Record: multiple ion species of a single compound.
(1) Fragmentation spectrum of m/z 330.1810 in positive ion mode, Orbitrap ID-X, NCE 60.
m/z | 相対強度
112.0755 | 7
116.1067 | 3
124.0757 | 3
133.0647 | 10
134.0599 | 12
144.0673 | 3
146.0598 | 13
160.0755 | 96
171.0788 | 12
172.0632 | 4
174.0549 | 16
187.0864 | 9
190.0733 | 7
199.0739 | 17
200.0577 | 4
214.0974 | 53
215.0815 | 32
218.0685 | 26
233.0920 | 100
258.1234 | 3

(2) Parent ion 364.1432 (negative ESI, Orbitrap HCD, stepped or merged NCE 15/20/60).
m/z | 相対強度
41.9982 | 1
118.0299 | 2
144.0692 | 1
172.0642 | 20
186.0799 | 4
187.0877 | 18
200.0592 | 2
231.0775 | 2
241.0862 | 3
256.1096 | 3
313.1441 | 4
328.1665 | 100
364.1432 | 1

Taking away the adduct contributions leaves 329.1737 from 330.1810 as [M+H]+, 329.1738 from 364.1432 as [M+Cl]-.
Formula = C18H23N3O3
Fragments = from the [M+H]+ precursor, 215.0815 C12H11N2O2+, 214.0974 C12H12N3O+, 199.0739 C11H9N3O+, 187.0864 C11H11N2O+, 171.0788 C10H9N3+
Smiles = COc1cccc(-c2nc(C(=O)N3CCOCC3(C)C)c(C)[nH]2)c1
